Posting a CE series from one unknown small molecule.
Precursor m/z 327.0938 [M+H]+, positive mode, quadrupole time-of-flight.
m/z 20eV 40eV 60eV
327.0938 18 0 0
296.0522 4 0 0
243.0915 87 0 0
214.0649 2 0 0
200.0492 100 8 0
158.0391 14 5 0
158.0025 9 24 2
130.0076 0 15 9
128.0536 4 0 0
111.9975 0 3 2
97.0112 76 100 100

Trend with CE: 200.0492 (C7H10N3O2S+) dominant early, 97.0112 (C5H5S+) dominant late.
{"fragments": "243.0915 C9H15N4O2S+; 200.0492 C7H10N3O2S+; 158.0391 C5H8N3OS+; 158.0025 C4H4N3O2S+; 130.0076 C3H4N3OS+; 97.0112 C5H5S+", "formula": "C13H18N4O2S2", "smiles": "CCCn1c(O)nnc1SCC(=O)N(C)Cc1cccs1"}
